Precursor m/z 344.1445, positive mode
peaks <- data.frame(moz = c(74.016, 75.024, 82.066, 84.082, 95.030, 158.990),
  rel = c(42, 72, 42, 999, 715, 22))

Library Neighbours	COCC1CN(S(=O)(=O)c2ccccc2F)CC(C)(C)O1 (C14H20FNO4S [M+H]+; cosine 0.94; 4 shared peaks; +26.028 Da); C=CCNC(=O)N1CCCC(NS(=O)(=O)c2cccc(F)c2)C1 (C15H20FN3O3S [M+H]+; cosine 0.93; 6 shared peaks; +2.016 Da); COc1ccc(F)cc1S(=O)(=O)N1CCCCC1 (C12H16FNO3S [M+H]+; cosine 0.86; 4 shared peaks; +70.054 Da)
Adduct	[M+H]+
Candidate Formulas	C15H22FN3O3S (+1.8 ppm), C10H23ClFN7OS (+4.3 ppm), C11H24ClFN5O2P (+9.3 ppm), C20H22FNOS (-9.9 ppm), C14H30ClNO2S2 (-10.0 ppm); 59 CHNOPSFCl formulas within 10 ppm
Formula	C15H22FN3O3S
Precursor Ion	C15H23FN3O3S+
Diagnostic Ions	84.082 = tetrahydropyridinium (piperidine type)
Groups	sulfonamide, urea, benzene ring, piperidine, aryl fluoride
Smiles	CC(C)NC(=O)N1CCCC(NS(=O)(=O)c2cccc(F)c2)C1
Instrument	Bruker timsTOF Pro 2
Collision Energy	60 eV
Ccs	178.6
